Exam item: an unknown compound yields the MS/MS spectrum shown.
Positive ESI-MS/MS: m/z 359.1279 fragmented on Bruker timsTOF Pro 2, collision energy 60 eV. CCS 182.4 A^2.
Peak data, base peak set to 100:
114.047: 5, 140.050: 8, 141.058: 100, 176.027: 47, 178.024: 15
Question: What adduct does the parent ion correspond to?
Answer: [M+H]+
Question: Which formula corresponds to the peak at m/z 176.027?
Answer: C10H7ClN+
Question: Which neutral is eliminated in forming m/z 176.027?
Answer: C8H13N3O2
Question: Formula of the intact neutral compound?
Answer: C18H19ClN4O2
Question: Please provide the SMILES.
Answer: c12ncccc1ccc(Cl)c2CN1CCN2C(=O)N(CC)C(=O)C2C1
